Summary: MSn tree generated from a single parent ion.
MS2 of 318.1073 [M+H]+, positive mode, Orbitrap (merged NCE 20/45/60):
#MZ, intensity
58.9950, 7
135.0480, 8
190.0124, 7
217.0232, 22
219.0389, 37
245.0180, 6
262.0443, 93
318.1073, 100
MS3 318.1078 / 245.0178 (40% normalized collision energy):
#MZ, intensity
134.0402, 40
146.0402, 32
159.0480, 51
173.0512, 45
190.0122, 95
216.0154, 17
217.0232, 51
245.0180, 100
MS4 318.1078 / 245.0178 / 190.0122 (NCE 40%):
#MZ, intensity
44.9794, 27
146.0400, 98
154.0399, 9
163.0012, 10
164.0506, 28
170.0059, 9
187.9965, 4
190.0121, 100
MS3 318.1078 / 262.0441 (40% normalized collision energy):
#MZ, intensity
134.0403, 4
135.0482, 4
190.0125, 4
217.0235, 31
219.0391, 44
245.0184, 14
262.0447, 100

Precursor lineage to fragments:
C16H17FN3OS+, minus C4H11N gives C12H6FN2OS+, minus C2HNO gives C10H5FNS+
C16H17FN3OS+, minus C4H8 gives C12H9FN3OS+
Empirical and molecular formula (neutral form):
C16H16FN3OS
What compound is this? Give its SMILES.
CC(C)(C)NC(=O)c1csc2nc(-c3ccc(F)cc3)cn12
